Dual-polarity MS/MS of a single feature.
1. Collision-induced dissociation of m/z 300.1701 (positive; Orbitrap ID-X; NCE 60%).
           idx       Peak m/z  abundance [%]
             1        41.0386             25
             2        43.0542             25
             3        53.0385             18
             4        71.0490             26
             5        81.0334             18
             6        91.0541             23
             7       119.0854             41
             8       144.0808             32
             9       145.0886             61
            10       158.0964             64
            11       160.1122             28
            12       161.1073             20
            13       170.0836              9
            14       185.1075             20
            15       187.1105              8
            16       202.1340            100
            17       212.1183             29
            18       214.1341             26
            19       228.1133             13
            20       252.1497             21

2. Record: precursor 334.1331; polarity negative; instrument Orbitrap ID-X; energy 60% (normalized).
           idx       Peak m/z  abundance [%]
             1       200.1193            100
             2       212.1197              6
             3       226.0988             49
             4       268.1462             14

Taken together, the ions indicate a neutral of 299.1628 from 300.1701 as [M+H]+; 299.1637 from 334.1331 as [M+Cl]-.
- Chemical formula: C17H21N3O2
- Main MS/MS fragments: from the [M+H]+ precursor, 214.1341 C13H16N3+; 212.1183 C13H14N3+; 202.1340 C12H16N3+; 119.0854 C9H11+; 71.0490 C4H7O+
- Tentative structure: Cc1cc(C)c(-c2cc(NC(=O)C3CCOC3)n[nH]2)cc1C
